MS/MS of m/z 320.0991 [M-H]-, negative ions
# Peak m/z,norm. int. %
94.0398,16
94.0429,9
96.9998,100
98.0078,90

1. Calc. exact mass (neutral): 321.1060
2. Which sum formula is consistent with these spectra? C14H16FN5OS
3. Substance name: 3-{[(2S,4S)-4-fluoro-1-(pyridazin-3-yl)pyrrolidin-2-yl]methyl}-1-(thiophen-3-yl)urea
4. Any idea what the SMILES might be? O=C(NCC1CC(F)CN1c1cccnn1)Nc1ccsc1
5. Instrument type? Bruker timsTOF Pro 2
6. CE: 60 eV
7. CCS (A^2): 175.0
